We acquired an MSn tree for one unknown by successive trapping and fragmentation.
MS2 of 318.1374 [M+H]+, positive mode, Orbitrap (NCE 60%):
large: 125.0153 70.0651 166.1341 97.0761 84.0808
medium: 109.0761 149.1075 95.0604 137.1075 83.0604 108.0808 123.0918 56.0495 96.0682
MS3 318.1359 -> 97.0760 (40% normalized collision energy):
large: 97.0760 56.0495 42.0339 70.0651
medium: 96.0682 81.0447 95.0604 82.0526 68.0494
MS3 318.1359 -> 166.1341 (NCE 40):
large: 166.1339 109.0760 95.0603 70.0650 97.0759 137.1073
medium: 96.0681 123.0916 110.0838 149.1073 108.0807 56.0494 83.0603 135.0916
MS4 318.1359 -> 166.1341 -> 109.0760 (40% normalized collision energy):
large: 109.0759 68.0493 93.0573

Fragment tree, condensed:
C17H21ClN3O+ -(C12H12ClNO)-> C5H9N2+
C17H21ClN3O+ -(C8H5ClO)-> C9H16N3+ -(C3H7N)-> C6H9N2+
{"formula": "C17H20ClN3O", "smiles": "Cn1cncc1C1CCCN(C(=O)Cc2ccccc2Cl)C1"}
